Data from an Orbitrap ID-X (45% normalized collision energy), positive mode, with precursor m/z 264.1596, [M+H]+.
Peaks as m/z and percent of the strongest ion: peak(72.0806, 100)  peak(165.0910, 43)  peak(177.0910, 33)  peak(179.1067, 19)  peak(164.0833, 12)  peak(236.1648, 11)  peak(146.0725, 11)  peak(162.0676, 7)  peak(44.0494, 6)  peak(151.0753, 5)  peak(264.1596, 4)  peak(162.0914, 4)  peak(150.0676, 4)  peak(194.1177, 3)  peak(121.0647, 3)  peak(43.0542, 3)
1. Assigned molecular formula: C15H21NO3
2. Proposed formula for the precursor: C15H22NO3+
3. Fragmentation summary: 179.1067 C11H15O2+; 177.0910 C11H13O2+; 165.0910 C10H13O2+; 164.0833 C10H12O2+; 72.0806 C4H10N+
4. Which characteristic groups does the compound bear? lactam; methoxy; benzene ring
5. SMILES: CCCN1CCc2cc(OC)c(OC)cc2CC1=O
